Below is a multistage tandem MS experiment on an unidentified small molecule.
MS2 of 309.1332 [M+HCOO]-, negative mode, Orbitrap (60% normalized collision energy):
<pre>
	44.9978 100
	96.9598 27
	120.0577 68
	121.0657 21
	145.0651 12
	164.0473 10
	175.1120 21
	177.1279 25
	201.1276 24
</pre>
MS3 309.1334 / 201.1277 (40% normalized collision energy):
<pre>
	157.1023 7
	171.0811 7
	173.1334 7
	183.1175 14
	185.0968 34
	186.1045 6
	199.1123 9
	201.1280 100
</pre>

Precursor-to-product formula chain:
C16H21O6-, minus C2H4O5 gives C14H17O-
Q: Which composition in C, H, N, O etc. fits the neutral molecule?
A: C15H20O4
Q: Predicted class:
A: Lipids and lipid-like molecules > Prenol lipids > Terpene lactones
Q: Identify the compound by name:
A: Blennin B
Q: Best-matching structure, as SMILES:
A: CC1=C2CC(C)(C)CC2C(O)C2=C(C1)C(=O)OC2O
Q: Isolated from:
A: Lactarius blennius
